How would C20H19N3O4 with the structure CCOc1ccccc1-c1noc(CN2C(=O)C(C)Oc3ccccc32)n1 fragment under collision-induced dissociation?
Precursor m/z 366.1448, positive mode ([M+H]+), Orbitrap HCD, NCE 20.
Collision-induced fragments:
strong (>30%): 148.0754 176.0704
medium (5-30%): 204.0654
